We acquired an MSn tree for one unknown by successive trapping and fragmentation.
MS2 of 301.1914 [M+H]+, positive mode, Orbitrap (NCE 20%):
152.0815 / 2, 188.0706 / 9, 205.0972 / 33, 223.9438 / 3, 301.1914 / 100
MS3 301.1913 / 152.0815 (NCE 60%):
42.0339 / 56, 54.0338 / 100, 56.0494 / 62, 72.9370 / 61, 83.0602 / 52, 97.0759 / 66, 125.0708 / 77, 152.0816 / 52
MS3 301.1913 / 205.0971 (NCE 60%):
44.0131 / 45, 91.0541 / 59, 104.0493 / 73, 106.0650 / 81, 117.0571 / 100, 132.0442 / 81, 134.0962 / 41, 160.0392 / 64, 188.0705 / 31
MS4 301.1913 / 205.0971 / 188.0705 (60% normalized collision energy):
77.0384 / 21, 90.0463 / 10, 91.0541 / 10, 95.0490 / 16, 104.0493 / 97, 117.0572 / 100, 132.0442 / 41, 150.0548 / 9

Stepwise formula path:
C18H25N2O2+, minus C7H12 gives C11H13N2O2+, minus H3N gives C11H10NO2+
Formula	C18H24N2O2
Name	N-CYCLOHEPTYL-1-ETHYL-2-OXO-2,3-DIHYDRO-1H-INDOLE-5-CARBOXAMIDE
Smiles	CCN1C(=O)Cc2cc(C(=O)NC3CCCCCC3)ccc21
